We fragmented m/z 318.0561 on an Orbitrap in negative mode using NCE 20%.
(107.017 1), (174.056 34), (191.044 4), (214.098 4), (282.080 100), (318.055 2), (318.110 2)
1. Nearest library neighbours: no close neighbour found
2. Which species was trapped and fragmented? [M+Cl]-
3. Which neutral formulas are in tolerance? C14H18FNS2 (+0.8 ppm), C8H18ClN5O2S (-1.0 ppm), C17H9N5 (+3.2 ppm), C13H17NO4S (-4.0 ppm); 15 CHNOPSFCl formulas within 5 ppm
4. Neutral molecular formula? C13H17NO4S
5. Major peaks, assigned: 282.080 C13H16NO4S-; 174.056 C10H8NO2-
6. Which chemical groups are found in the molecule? amide; sulfone; alcohol; benzene ring
7. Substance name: N-[(1S,2R)-2-hydroxy-2,3-dihydro-1H-inden-1-yl]-2-methanesulfonylpropanamide
8. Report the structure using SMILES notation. CC(C(=O)NC1c2ccccc2CC1O)S(C)(=O)=O
